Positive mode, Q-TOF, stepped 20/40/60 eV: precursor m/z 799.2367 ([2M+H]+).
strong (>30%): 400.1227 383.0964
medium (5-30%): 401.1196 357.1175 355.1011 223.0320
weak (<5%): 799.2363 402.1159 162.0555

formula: C19H15F2N5O3
smiles: c12cc(NC(=O)c3ccc(-c4noc(C(F)F)n4)cc3)ccc1CCN2C(N)=O
